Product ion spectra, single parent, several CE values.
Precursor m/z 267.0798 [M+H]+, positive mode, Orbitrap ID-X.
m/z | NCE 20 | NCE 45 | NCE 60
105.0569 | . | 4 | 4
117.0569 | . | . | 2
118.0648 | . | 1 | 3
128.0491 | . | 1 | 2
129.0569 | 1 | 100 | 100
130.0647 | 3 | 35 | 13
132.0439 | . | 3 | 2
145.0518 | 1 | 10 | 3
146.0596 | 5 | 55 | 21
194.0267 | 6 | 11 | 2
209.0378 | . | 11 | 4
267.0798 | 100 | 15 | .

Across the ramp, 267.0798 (C12H15N2O3S+) is the base peak at the low end and 129.0569 (C9H7N+) at the high end.
- Which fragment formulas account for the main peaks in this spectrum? 209.0378 C9H9N2O2S+; 194.0267 C9H8NO2S+; 130.0647 C9H8N+; 129.0569 C9H7N+
- Molecular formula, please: C12H14N2O3S
- Please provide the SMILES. COCCNS(=O)(=O)c1cccc2cnccc12
